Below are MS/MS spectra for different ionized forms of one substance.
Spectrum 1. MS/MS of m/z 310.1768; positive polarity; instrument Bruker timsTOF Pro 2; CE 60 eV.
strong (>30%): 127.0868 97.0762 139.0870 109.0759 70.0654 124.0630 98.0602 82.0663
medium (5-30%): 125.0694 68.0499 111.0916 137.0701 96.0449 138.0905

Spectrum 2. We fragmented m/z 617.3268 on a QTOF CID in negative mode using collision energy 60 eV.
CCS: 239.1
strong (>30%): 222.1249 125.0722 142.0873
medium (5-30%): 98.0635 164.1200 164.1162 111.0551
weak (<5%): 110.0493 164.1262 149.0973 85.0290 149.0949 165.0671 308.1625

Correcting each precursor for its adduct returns 309.1695 from 310.1768 as [M+H]+; 309.1670 from 617.3268 as [2M-H]-.
1. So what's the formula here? C15H23N3O4
2. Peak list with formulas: from the [2M-H]- precursor, 222.1249 C11H16N3O2-; 164.1200 C9H14N3-; 142.0873 C7H12NO2-; 125.0722 C6H9N2O-; 111.0551 C5H7N2O-
3. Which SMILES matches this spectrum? Cc1nn(C)c(C)c1OCC(=O)N(CC(C)C(=O)O)C1CC1
